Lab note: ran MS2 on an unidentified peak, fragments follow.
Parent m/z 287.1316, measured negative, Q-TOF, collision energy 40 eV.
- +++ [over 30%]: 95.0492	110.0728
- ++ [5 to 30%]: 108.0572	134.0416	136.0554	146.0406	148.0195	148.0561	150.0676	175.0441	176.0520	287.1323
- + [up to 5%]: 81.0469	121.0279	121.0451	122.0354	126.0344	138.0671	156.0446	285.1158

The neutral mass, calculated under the [M-H]- assumption, is 287.1316 + 1.0073 = 288.1389 Da.
Formula: C15H17FN4O, +0.8 ppm, RDBE 9 (one of 24 candidates at 10 ppm).
Fragment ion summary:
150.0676 C7H8N3O-, loss of C8H8FN
148.0561 C9H7FN-, loss of C6H9N3O
146.0406 C9H5FN-, loss of C6H11N3O
110.0728 C5H8N3-, loss of C10H8FNO
108.0572 C5H6N3-, loss of C10H10FNO
With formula C15H17FN4O, the structure that explains the spectrum is Cc1cc(NC(=O)CN2CCc3ccc(F)cc32)n(C)n1.
